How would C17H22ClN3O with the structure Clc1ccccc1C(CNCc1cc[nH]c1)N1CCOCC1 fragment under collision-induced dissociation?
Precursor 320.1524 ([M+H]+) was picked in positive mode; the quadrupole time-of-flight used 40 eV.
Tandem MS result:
{80.050, 91%} {88.076, 25%} {118.066, 24%} {119.073, 24%} {154.043, 100%} {168.082, 17%} {204.058, 44%} {224.085, 70%}
